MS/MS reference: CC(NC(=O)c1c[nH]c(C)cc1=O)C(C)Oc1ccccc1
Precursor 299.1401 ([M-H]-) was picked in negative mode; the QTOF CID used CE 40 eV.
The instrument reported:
S (>30%) | 93.0352 [C6H5O-]
M (5-30%) | 133.0411 [C7H5N2O-] 161.0726 [C9H9N2O-]
W (<5%) | 108.0457 [C6H6NO-] 134.0626 205.0980 [C11H13N2O2-]
